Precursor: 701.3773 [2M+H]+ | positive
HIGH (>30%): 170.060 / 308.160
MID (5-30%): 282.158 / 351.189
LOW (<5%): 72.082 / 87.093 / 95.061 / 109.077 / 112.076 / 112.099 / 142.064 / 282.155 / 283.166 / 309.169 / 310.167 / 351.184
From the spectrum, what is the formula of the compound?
C19H22N6O
Which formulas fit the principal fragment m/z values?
351.189 C19H23N6O+; 282.158 C17H20N3O+; 170.060 C11H8NO+
Structure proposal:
CN(C)C1CN(C(=O)c2ccc(C3(C#N)CC3)cc2)CC1n1ccnn1
Which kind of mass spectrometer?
Bruker timsTOF Pro 2
Collision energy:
60 eV
CCS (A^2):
257.3
